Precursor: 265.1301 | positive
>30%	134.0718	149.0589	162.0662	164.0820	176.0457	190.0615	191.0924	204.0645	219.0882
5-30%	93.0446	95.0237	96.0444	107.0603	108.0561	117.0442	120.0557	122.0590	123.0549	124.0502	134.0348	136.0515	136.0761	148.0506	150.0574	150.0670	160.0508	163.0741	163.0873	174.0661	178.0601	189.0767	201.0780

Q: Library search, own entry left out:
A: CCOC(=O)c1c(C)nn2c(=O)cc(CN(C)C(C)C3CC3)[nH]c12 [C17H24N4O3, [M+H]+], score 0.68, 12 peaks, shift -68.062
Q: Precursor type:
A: [M+H]+
Q: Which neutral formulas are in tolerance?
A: C9H17FN4O4 (-2.1 ppm), C12H16N4O3 (+2.2 ppm), C12H24O2S2 (+4.0 ppm), C10H21N2O4P (-4.1 ppm), C12H19ClF2N2 (+8.9 ppm); 12 CHNOPSFCl formulas within 10 ppm
Q: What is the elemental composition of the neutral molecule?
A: C12H16N4O3
Q: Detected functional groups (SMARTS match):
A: tertiary amine; morpholine
Q: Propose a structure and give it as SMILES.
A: Cc1noc(C2C(C)OCCN2Cc2ccon2)n1
Q: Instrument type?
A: Bruker timsTOF Pro 2
Q: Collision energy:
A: 40 eV
Q: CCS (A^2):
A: 158.7
